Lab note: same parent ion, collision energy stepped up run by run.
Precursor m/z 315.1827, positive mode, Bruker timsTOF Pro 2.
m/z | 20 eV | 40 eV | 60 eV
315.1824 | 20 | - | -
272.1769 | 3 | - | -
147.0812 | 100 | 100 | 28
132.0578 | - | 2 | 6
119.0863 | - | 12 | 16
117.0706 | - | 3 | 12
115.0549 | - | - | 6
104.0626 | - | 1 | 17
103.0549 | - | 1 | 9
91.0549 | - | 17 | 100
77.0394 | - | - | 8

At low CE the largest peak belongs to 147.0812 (C10H11O+); by high CE, 91.0549 (C7H7+) is largest.
ADDUCT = [M+H]+
FORMULA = C17H22N4O2
SMILES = CC(C)c1ccc(C(=O)N2CCC(c3nnc(N)o3)CC2)cc1
